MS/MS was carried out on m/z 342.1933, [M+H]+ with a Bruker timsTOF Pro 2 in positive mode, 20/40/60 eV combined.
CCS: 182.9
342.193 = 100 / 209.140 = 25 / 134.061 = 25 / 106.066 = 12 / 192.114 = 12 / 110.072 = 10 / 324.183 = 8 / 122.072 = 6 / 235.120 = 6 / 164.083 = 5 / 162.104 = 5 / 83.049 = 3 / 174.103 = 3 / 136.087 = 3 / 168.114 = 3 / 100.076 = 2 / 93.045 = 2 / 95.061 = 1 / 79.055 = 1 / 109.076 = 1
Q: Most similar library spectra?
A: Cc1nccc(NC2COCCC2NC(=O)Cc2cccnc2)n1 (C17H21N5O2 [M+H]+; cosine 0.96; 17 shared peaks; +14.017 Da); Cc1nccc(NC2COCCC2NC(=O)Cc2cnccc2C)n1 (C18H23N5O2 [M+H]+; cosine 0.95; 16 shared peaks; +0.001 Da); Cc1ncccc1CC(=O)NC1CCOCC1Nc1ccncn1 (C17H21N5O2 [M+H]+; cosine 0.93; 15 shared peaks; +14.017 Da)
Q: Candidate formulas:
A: C15H32FNO2S2 (+0.5 ppm), C16H28N3O3P (-2.4 ppm), C18H23N5O2 (+2.5 ppm), C15H29F2NO3S (+7.0 ppm); 32 CHNOPSFCl formulas within 10 ppm
Q: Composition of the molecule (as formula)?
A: C18H23N5O2
Q: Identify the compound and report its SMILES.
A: C(C(=O)NC1CCOCC1Nc1ccnc(C)n1)c1cccnc1C
